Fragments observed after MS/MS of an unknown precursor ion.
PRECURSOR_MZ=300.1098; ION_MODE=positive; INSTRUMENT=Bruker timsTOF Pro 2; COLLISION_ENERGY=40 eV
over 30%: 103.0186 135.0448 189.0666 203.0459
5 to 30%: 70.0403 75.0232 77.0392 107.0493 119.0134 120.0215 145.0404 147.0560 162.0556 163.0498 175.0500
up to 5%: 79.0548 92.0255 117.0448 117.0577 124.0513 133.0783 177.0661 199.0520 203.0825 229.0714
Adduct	[M+H]+
Neutral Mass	299.1018
Precursor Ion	C14H14N5O3+
Fragments	203.0459 C10H7N2O3+, 189.0666 C10H9N2O2+, 135.0448 C8H7O2+, 103.0186 C7H3O+, 70.0403 C2H4N3+
Diagnostic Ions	77.0392 = phenyl
Formula	C14H13N5O3
Rdbe	11
Groups	ester; methoxy; benzene ring
Smiles	COC(=O)c1ccc(-c2noc(CCn3cncn3)n2)cc1
